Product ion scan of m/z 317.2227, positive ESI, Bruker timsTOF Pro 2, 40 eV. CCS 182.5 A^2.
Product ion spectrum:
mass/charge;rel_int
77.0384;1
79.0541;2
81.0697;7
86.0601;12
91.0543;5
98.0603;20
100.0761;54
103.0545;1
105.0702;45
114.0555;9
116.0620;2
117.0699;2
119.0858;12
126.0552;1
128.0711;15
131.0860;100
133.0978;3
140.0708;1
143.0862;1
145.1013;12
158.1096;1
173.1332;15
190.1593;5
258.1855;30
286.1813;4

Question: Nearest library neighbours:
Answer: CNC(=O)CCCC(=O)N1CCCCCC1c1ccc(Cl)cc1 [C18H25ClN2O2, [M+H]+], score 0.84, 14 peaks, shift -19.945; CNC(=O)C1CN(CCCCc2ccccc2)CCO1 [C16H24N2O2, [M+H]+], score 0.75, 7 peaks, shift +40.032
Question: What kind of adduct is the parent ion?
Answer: [M+H]+
Question: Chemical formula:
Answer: C19H28N2O2
Question: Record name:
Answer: 5-[2-ethyl-3-(4-methylphenyl)pyrrolidin-1-yl]-N-methyl-5-oxopentanamide
Question: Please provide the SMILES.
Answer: CCC1C(c2ccc(C)cc2)CCN1C(=O)CCCC(=O)NC
